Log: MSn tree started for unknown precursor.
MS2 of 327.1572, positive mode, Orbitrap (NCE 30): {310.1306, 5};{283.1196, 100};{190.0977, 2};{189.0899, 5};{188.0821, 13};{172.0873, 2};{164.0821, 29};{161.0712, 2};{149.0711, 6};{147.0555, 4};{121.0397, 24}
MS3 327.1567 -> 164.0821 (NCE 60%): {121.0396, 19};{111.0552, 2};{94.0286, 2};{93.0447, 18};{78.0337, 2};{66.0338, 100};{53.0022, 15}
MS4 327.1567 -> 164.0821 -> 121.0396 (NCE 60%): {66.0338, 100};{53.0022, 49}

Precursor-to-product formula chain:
C16H19N6O2+ -(C8H9N3O)-> C8H10N3O+ -(C2H5N)-> C6H5N2O+
{"adduct": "[M+H]+", "formula": "C16H18N6O2", "smiles": "Cc1ncncc1C(=O)N1CCN(c2ncccc2C(N)=O)CC1"}
